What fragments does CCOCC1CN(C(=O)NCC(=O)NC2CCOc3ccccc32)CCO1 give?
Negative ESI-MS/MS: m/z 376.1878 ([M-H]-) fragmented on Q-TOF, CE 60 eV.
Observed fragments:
- High [above 30% of base peak]: 120.046 [C7H6NO-]	118.030 [C7H4NO-]
- Mid [5-30%]: 93.034 [C6H5O-]	99.020 [C3H3N2O2-]
- Low [below 5%]: 93.044 [C5H5N2-]
CCS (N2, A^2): 196.3
